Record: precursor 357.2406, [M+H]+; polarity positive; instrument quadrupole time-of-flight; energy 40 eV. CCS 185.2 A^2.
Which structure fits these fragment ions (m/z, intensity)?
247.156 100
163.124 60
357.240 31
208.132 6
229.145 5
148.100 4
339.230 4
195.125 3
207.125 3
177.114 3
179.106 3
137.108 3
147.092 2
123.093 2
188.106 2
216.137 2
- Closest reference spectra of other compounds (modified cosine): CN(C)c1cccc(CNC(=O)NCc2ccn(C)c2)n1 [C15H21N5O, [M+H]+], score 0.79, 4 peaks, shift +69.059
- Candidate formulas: C19H28N6O (+2.4 ppm), C21H34F2S (-4.5 ppm), C14H28F4N6 (+6.1 ppm); 26 CHNOPSFCl formulas within 10 ppm
- Identify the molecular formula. C19H28N6O
- Key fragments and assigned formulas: 339.230 C19H27N6+, 247.156 C13H19N4O+, 229.145 C13H17N4+, 208.132 C10H16N4O+, 195.125 C9H15N4O+, 163.124 C10H15N2+, 148.100 C9H12N2+
- Precursor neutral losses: H2O (water) to 339.230
- Total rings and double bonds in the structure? 9
- Tentative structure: Cc1nn(C)c(C)c1C1CCCN1c1cc(N2CCCC2CO)ncn1
